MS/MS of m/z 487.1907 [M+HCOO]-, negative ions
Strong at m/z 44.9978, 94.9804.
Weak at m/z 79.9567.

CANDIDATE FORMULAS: C22H24F2N6O2 (-0.9 ppm), C15H29F6N4O2P (-1.7 ppm), C15H29F2N6O5P (+4.5 ppm); 90 CHNOPSFCl formulas within 5 ppm
FORMULA: C22H24F2N6O2
PRECURSOR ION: C23H25F2N6O4-
RDBE: 13
SMILES: CC(C)Oc1ccc(C(=O)N2CCN(Cc3nnnn3-c3ccc(F)c(F)c3)CC2)cc1
INSTRUMENT: Orbitrap ID-X
COLLISION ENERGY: NCE 15/20/60 merged
